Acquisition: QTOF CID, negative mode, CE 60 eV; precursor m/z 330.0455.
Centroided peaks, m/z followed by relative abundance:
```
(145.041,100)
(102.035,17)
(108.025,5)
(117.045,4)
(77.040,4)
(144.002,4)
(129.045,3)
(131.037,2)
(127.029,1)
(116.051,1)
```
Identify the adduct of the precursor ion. [M-H]-
Calculate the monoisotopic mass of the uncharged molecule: 331.0524
Can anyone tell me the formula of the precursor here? C16H10ClFN3O2-
Which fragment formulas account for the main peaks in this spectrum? 145.041 C8H5N2O-; 144.002 C6H4ClFN-; 117.045 C7H5N2-; 108.025 C6H3FN-; 77.040 C6H5-
Label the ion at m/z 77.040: C6H5-
Neutral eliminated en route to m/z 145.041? C8H5ClFNO
Chemical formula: C16H11ClFN3O2
Unsaturation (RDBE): 12
functional_groups: amide, benzene ring, aryl fluoride, aryl chloride
Suggested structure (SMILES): O=C(Cn1ncc(=O)c2ccccc21)Nc1cc(F)ccc1Cl
